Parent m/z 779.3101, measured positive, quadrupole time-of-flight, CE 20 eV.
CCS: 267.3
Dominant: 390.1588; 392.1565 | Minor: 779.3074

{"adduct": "[2M+H]+", "formula": "C20H24ClN3O3"}
